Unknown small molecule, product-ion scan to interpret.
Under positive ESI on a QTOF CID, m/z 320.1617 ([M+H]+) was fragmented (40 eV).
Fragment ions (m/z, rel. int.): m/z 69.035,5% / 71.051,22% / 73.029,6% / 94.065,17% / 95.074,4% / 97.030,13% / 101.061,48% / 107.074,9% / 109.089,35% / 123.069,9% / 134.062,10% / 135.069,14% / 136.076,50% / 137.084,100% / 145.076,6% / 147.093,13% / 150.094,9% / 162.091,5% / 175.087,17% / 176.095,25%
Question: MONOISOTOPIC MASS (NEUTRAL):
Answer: 319.1532
Question: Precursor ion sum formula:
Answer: C16H22N3O4+
Question: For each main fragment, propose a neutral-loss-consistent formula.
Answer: 137.084 C8H11NO+, 136.076 C8H10NO+, 101.061 C5H9O2+
Question: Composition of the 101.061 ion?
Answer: C5H9O2+
Question: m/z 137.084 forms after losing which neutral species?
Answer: C8H11N2O3
Question: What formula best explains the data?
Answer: C16H21N3O4
Question: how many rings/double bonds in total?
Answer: 8
Question: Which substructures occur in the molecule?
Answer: methoxy; aniline nitrogen; benzene ring
Question: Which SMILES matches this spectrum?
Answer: COC1(c2nnc(COc3cccc(N(C)C)c3)o2)CCOC1
